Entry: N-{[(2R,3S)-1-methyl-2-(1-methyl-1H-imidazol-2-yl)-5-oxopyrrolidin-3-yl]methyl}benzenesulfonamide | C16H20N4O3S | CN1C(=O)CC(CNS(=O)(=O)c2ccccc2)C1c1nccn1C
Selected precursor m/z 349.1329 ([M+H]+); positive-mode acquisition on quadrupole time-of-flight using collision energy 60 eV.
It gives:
77.0397|72 [C6H5+];82.0658|21 [C5H8N+];83.0615|69 [C4H7N2+];98.0610|100 [C5H8NO+];110.0610|82 [C6H8NO+];121.0766|82 [C7H9N2+];133.0768|31 [C8H9N2+];141.0012|15 [C6H5O2S+]
